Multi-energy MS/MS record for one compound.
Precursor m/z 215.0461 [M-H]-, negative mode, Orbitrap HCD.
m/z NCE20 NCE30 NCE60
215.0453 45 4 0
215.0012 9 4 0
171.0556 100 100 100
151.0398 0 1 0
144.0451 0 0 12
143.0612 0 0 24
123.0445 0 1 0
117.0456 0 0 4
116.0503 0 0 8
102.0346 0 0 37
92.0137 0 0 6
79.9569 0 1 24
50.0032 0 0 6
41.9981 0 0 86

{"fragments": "171.0556 C10H7N2O-; 143.0612 C9H7N2-; 41.9981 CNO-", "formula": "C11H8N2O3", "smiles": "O=C(O)c1ccc(-c2ccccn2)[nH]c1=O"}
